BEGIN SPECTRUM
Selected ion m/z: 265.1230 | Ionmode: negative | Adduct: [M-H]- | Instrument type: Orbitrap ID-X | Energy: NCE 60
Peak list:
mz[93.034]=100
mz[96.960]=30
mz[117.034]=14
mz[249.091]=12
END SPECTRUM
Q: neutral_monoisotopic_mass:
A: 266.1307
Q: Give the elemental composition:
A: C18H18O2
Q: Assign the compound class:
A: Phenylpropanoids and polyketides / Stilbenes
Q: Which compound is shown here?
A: dienestrol
Q: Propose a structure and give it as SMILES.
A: CC=C(C(=CC)c1ccc(O)cc1)c1ccc(O)cc1
